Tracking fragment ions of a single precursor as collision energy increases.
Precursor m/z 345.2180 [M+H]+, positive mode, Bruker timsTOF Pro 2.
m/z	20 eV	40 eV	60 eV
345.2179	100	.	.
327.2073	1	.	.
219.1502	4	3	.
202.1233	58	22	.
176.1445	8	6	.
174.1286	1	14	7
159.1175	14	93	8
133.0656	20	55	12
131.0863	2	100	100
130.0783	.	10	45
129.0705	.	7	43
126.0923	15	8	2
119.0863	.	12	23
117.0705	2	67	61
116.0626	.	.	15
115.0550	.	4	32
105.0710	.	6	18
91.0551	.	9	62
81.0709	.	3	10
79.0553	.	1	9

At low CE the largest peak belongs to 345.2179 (C20H29N2O3+); by high CE, 131.0863 (C10H11+) is largest.
{"fragments": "202.1233 C13H16NO+; 174.1286 C12H16N+; 159.1175 C12H15+; 131.0863 C10H11+; 130.0783 C10H10+; 129.0705 C10H9+; 126.0923 C7H12NO+; 119.0863 C9H11+", "formula": "C20H28N2O3", "name": "4-{[3-(4-ethylphenyl)pyrrolidine-1-carbonyl]amino}cyclohexane-1-carboxylic acid", "smiles": "CCc1ccc(C2CCN(C(=O)NC3CCC(C(=O)O)CC3)C2)cc1"}
